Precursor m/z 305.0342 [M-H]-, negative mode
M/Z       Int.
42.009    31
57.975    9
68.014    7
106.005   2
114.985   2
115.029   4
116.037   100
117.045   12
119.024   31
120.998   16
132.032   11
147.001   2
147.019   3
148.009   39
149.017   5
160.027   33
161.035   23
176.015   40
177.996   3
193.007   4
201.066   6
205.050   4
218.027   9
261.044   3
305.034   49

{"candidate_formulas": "C13H11FN4S2 (+1.8 ppm), C12H10N4O4S (-2.6 ppm), C12H16ClO5P (-3.0 ppm), C12H7FN4O5 (+4.7 ppm); 36 CHNOPSFCl formulas within 5 ppm", "formula": "C12H10N4O4S", "fragments": "261.044 C11H9N4O2S-", "groups": "carboxylic acid, lactone, thioether, benzene ring", "smiles": "O=C(O)c1ccc(-n2nnnc2SC2CCOC2=O)cc1", "instrument": "Orbitrap ID-X", "collision_energy": "merged NCE 20/30/60"}
